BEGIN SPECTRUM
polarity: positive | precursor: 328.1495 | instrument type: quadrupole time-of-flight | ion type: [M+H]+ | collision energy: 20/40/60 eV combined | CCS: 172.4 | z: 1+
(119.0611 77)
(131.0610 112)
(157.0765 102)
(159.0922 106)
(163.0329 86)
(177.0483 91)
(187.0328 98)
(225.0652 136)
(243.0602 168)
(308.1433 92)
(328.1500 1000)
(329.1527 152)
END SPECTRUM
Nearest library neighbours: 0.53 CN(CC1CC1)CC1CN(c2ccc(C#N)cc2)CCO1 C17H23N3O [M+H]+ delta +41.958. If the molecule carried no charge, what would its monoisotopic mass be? 327.1417. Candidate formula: C15H22FN3O2S. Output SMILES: C1CCN(c2ncccc2S(=O)(=O)N2CCCCC2)CC1F.
